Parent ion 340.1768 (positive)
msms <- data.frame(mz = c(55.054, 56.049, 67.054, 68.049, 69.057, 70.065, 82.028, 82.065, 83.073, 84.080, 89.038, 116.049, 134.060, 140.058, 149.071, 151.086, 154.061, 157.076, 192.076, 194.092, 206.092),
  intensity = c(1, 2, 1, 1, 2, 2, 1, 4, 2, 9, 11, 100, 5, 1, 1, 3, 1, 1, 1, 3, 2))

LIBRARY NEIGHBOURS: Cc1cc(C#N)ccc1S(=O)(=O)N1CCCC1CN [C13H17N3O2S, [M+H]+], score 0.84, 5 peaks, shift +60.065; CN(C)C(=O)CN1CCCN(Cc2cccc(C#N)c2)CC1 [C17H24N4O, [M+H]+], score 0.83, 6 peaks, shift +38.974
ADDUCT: [M+H]+
FORMULA: C18H21N5O2
FRAGMENTS: 116.049 C8H6N+, 89.038 C7H5+, 84.080 C5H10N+
DIAGNOSTIC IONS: 84.080 = tetrahydropyridinium (piperidine type)
CLASS: Benzene and substituted derivatives / Benzonitriles
SMILES: Cn1c(=O)cc(N2CCCC(N)C2)n(Cc2ccccc2C#N)c1=O
NAME: Alogliptin
INSTRUMENT: Orbitrap ID-X
COLLISION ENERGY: 60% (normalized)
